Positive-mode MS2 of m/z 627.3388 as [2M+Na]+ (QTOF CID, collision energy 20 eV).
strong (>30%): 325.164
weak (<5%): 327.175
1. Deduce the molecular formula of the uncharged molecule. C16H22N4O2
2. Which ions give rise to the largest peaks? 325.164 C16H22N4NaO2+
